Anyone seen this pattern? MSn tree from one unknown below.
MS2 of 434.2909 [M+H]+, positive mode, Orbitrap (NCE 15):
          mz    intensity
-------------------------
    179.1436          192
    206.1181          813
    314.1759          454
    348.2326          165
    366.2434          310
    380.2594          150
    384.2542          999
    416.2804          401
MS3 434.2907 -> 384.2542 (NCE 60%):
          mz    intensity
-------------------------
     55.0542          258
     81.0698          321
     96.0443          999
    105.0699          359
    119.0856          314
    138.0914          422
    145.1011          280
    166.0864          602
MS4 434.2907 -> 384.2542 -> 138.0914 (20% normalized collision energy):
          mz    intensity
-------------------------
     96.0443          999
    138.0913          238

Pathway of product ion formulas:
C25H40NO5+ -(CH6O2)-> C24H34NO3+
Neutral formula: C25H39NO5. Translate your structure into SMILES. COC1CC(=O)C23C(=O)NC(CC(C)C)C2C(C)C(C)=CC3C=C(C)CCC(O)C1O. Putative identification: Flavichalasine F.
